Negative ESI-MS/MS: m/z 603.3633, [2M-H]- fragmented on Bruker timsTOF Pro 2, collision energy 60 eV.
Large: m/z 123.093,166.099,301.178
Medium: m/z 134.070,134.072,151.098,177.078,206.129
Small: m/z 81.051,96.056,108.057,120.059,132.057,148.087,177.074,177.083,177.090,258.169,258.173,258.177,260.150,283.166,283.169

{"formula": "C15H22N6O", "precursor_ion": "C30H43N12O2-", "fragments": "301.178 C15H21N6O-, 166.099 C8H12N3O-, 123.093 C7H11N2-", "smiles": "Cc1nnc2n1CC(NC(=O)c1cc(CC(C)C)n[nH]1)CC2", "name": "N-{3-methyl-5H,6H,7H,8H-[1,2,4]triazolo[4,3-a]pyridin-6-yl}-3-(2-methylpropyl)-1H-pyrazole-5-carboxamide"}
